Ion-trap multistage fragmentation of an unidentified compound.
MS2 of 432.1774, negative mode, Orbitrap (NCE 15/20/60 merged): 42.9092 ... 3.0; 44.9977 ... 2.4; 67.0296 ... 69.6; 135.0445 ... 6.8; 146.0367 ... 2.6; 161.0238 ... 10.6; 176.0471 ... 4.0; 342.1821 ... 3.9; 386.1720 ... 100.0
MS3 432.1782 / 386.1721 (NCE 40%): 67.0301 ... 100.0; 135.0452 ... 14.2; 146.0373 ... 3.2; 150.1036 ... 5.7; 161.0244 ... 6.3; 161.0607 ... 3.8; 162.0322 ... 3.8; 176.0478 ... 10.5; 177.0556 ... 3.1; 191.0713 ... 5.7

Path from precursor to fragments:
C21H26N3O7-, minus CH2O2 gives C20H24N3O5-
- Adduct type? [M+HCOO]-
- So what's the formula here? C20H25N3O5
- Deduced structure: COc1cccc(CCC(=O)N2CCC(n3cc(C(=O)O)cn3)CC2)c1OC
